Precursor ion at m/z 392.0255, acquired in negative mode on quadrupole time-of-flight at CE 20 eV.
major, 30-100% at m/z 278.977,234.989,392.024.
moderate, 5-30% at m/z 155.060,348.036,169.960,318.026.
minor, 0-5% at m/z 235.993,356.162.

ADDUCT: [M-H]-
FRAGMENTS: 348.036 C15H15BrN3O2-, 318.026 C14H13BrN3O-, 234.989 C10H8BrN2-, 155.060 C10H7N2-
NEUTRAL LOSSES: CO2 (carbon dioxide) to 348.036
FORMULA: C16H16BrN3O4
SMILES: Cc1c(C(=O)N2CCOCC2C(=O)O)cnn1-c1cccc(Br)c1
